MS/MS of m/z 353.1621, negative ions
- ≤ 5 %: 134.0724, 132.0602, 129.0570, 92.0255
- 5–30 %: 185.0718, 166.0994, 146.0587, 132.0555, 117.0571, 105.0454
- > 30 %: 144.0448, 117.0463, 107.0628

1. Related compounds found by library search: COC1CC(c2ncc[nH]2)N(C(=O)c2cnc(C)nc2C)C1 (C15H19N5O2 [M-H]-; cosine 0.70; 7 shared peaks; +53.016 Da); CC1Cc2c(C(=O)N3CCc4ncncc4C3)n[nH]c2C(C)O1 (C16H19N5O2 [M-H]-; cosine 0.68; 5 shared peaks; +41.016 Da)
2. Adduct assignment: [M-H]-
3. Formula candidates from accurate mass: C19H22N4O3 (+0.5 ppm), C19H27FO3S (+8.1 ppm), C17H29F3S2 (+8.7 ppm); 53 CHNOPSFCl formulas within 10 ppm
4. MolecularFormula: C19H22N4O3
5. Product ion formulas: 166.0994 C8H12N3O-, 134.0724 C7H8N3-, 117.0463 C7H5N2-, 107.0628 C6H7N2-, 105.0454 C6H5N2-
6. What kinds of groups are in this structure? amide; lactam; methoxy; benzene ring; pyrrolidine; imidazole
7. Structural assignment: COC1CC(c2ncc[nH]2)N(C(=O)CN2C(=O)CCc3ccccc32)C1
8. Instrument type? Bruker timsTOF Pro 2
9. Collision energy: 60 eV
10. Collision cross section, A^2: 185.1
